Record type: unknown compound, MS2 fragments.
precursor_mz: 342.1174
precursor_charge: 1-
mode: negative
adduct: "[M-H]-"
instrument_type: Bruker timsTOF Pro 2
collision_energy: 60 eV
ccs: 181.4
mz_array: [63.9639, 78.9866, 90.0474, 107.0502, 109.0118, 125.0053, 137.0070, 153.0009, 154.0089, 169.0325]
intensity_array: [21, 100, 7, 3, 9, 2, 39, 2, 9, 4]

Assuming [M-H]-, subtracting the adduct gives 342.1174 + 1.0073 = 343.1247 Da for the neutral.
My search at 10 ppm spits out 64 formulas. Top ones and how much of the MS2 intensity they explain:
C19H21NO3S +1.3 ppm, 100%
C9H19F2N7O3S +2.5 ppm, 100%
C13H22N5O2PS +4.4 ppm, 100%
Coverage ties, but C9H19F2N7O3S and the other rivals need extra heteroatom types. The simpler C19H21NO3S is right (+1.3 ppm; RDBE 10).
Interpretation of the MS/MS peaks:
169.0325 C8H9O2S-, loss of C11H11NO
154.0089 C7H6O2S-, loss of C12H14NO
137.0070 C7H5OS-, loss of C12H15NO2
109.0118 C6H5S-, loss of C13H15NO3
90.0474 C7H6-, loss of C12H14NO3S
78.9866 CH3O2S-, loss of C18H17NO
63.9639 O2S-, loss of C19H20NO
Note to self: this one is Cc1ccccc1S(=O)(=O)CC(=O)NC(c1ccccc1)C1CC1, C19H21NO3S.
